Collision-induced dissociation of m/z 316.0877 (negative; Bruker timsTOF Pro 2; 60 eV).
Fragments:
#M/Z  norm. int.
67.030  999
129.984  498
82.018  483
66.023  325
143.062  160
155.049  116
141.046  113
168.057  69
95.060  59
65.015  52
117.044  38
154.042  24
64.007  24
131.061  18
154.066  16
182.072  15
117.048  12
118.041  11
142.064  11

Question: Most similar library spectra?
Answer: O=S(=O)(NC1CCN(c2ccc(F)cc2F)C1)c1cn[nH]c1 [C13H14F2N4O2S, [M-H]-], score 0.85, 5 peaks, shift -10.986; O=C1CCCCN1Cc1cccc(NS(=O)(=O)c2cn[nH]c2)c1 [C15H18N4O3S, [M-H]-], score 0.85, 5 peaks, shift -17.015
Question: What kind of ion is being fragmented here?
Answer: [M-H]-
Question: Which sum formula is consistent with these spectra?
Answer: C14H15N5O2S
Question: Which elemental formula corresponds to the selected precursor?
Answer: C14H14N5O2S-
Question: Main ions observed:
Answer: 168.057 C10H6N3-, 95.060 C5H7N2-, 67.030 C3H3N2-, 66.023 C3H2N2-, 65.015 C3HN2-
Question: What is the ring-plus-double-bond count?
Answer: 10
Question: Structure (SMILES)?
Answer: Cc1cc(C)n(-c2ccccc2NS(=O)(=O)c2cn[nH]c2)n1
